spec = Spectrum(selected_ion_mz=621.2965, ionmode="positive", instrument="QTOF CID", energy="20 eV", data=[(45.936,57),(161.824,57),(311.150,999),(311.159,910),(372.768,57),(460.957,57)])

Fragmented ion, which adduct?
[2M+H]+
Composition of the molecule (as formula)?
C16H23ClN2O2
double_bond_equivalents:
6
